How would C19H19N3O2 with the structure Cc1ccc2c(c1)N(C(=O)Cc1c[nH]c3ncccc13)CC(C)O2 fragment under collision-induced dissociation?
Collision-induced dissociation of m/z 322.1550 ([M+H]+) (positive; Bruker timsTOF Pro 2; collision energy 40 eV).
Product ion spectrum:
131.0609 = 999 "C8H7N2+" / 132.0686 = 484 "C8H8N2+" / 159.0559 = 211 "C9H7N2O+" / 322.1553 = 138 "C19H20N3O2+" / 164.1078 = 67 "C10H14NO+" / 188.0824 = 27 "C10H10N3O+" / 104.0500 = 23 "C7H6N+"
